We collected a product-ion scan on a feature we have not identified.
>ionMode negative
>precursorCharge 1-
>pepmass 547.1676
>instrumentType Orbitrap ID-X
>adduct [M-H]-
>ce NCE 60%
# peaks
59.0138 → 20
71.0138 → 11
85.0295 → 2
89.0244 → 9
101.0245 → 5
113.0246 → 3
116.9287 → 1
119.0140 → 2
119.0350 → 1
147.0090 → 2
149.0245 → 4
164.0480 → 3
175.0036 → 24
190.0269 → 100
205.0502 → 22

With [M-H]- as the ion type, we get M = 547.1676 + 1.0073 = 548.1749.
The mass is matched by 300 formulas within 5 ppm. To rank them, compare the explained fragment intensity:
C24H36O10S2 -0.2 ppm, 99%
C33H25FN2O5 +0.2 ppm, 99%
C26H30F5O5P -0.4 ppm, 99%
C19H29ClN8O9 +0.5 ppm, 99%
C23H32O15 +1.4 ppm, 99%
Equal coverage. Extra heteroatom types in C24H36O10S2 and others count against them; C23H32O15 stands (+1.4 ppm, RDBE 8).
Interpreting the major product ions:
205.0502 C11H9O4-, loss of C12H22O11
190.0269 C10H6O4-, loss of C13H25O11
164.0480 C9H8O3-, loss of C14H23O12
101.0245 C4H5O3-, loss of C19H26O12
89.0244 C3H5O3-, loss of C20H26O12
71.0138 C3H3O2-, loss of C20H28O13
59.0138 C2H3O2-, loss of C21H28O13; acetate or sugar cross-ring ion
Parts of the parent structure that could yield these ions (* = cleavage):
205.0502 *C(=O)C=Cc1cc(OC)c(O)c(OC)c1
101.0245 *C(O)C(O)C(*)CO
71.0138 *C=CC(=O)O*
Output: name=Sibiricose A6; formula=C23H32O15; smiles=COc1cc(C=CC(=O)OC2C(O)C(CO)OC2(CO)OC2OC(CO)C(O)C(O)C2O)cc(OC)c1O
Identify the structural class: Cinnamic acids and derivatives / Hydroxycinnamic acids and derivatives
Genus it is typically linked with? Polygala
